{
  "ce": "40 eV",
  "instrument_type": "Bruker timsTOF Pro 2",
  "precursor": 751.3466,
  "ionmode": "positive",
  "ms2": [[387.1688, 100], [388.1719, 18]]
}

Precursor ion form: [2M+Na]+
Molecular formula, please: C22H24N2O3
Fragment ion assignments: 387.1688 C22H24N2NaO3+
